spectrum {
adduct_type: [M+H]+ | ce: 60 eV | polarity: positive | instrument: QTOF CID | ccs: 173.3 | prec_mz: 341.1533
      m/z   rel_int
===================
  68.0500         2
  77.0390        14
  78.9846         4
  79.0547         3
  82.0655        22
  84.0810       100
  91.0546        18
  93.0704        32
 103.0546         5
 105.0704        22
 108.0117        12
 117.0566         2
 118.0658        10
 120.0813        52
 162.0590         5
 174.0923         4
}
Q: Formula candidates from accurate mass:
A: C16H30ClFS2 (-0.4 ppm), C16H24N2O4S (+1.0 ppm), C11H25ClN6O2S (+3.5 ppm), C21H21FO3 (-4.3 ppm), C18H22F2O4 (-7.6 ppm); 57 CHNOPSFCl formulas within 10 ppm
Q: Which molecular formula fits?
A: C16H24N2O4S
Q: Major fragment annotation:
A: 120.0813 C8H10N+, 105.0704 C8H9+, 93.0704 C7H9+, 84.0810 C5H10N+, 82.0655 C5H8N+
Q: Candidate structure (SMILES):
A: COCc1ccccc1CNC(=O)C1CCN(S(C)(=O)=O)CC1
